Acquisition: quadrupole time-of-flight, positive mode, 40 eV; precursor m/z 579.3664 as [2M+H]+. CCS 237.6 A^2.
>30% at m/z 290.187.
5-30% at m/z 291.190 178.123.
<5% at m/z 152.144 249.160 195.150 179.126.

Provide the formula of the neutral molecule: C16H23N3O2. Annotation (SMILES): C(NC(=O)N1CC2C3CCC(CC3)C2C1)c1cc(C)no1.
